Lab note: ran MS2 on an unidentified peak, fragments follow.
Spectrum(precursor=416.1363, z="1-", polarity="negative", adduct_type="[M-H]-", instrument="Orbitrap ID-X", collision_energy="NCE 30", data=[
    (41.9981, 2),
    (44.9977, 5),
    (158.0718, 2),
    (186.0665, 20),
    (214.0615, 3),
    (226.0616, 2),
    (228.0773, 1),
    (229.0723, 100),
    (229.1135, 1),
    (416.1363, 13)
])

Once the [M-H]- adduct is accounted for, M = 416.1363 + 1.0073 = 417.1436 Da.
Against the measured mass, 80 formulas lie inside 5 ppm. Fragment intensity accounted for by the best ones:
C22H19N5O4 -0.3 ppm, 99%
C14H21ClFN9O3 -1.0 ppm, 100%
C19H23ClF3N3O2 +1.2 ppm, 100%
C14H23N7O6S +1.3 ppm, 100%
C11H24FN7O7S -1.5 ppm, 100%
Parsimony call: C22H19N5O4 (-0.3 ppm, RDBE 16) beats C14H23N7O6S, which covers the fragments equally but needs more heteroatom kinds.
So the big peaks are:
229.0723 C11H9N4O2-, loss of C11H9NO2
214.0615 C11H8N3O2-, loss of C11H10N2O2
186.0665 C10H8N3O-, loss of C12H10N2O3
Annotation: CC1(c2cccc(-c3noc(CN4CCc5ccccc5C4=O)n3)c2)NC(=O)NC1=O, C22H19N5O4
